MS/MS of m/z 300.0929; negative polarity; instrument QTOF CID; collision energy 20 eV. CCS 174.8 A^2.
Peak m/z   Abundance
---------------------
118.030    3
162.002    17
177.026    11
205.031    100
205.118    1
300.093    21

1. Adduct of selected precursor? [M-H]-
2. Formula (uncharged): C14H15N5OS
3. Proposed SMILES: COc1ccc(-c2nnc(SCc3nccn3C)[nH]2)cc1
